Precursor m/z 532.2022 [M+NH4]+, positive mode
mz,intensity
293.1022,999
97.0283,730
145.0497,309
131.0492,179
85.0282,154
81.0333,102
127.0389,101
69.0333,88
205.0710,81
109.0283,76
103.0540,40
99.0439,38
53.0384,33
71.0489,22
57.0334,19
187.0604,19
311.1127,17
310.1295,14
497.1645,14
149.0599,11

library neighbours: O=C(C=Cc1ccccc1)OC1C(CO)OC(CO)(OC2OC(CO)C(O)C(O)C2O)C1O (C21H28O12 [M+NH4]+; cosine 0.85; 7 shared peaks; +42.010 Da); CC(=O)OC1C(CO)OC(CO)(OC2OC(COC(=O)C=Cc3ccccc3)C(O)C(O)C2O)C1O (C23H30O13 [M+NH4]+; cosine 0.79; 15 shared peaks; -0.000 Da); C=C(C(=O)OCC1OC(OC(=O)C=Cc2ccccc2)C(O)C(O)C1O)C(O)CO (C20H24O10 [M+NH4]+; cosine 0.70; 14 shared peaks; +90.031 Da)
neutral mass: 514.1686
candidate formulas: C23H30O13 (-0.5 ppm), C21H30ClF3N2O7 (-1.9 ppm), C14H30ClF3N8O5S (-3.3 ppm), C24H30F3N2O3PS (+3.3 ppm); 232 CHNOPSFCl formulas within 5 ppm
formula: C23H30O13
fragments: 293.1022 C15H17O6+; 145.0497 C6H9O4+; 131.0492 C9H7O+; 97.0283 C5H5O2+; 85.0282 C4H5O2+
rdbe: 9
smiles: CC(=O)OCC1OC(OC2(CO)OC(CO)C(OC(=O)C=Cc3ccccc3)C2O)C(O)C(O)C1O
instrument: Orbitrap ID-X
collision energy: NCE 15/20/60 merged
